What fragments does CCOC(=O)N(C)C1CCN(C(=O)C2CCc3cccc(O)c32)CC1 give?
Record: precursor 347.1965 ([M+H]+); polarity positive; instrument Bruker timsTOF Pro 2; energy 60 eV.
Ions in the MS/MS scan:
m/z,Abundance
77.0387,8
79.0547,8
84.0814,8
103.0547,9
105.0703,62
107.0494,2
115.0545,8
133.0656,100
